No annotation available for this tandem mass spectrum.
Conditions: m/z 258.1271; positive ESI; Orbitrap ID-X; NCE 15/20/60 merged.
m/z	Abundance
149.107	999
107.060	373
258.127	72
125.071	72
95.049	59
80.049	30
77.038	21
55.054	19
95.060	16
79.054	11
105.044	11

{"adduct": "[M+H]+", "neutral_mass": "257.1198", "precursor_ion": "C11H20N3O2S+", "fragments": "149.107 C9H13N2+, 107.060 C6H7N2+", "formula": "C11H19N3O2S", "rdbe": "4", "groups": "sulfonamide; pyrazole", "smiles": "CCS(=O)(=O)NC(C)c1cc2n(n1)CCCC2"}
